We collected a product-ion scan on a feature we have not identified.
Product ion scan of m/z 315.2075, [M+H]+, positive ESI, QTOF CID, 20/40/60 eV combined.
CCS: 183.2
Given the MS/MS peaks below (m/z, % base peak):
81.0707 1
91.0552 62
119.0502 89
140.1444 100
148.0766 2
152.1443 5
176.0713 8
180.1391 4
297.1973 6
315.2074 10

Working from [M+H]+: M = 315.2075 - 1.0073 = 314.2002 Da.
Taking C19H26N2O2 from the 18 candidates at 10 ppm (+2.5 ppm error, RDBE 8).
Explaining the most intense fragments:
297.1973 C19H25N2O+, loss of water (H2O)
180.1391 C11H18NO+, loss of C8H9NO
176.0713 C10H10NO2+, loss of C9H17N
152.1443 C10H18N+, loss of C9H9NO2
140.1444 C9H18N+, loss of C10H9NO2
119.0502 C8H7O+, loss of C11H20N2O
91.0552 C7H7+, loss of C12H20N2O2
Pieces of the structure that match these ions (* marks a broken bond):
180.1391 *CC(=O)N1CCC2(CCC(C)C2)C1
176.0713 *C(=O)CNC(=O)c1ccccc1C
140.1444 *N1CCC2(CCC(C)C2)C1
119.0502 *C(=O)c1ccccc1C
Assigned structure Cc1ccccc1C(=O)NCC(=O)N1CCC2(CCC(C)C2)C1; molecular formula C19H26N2O2.
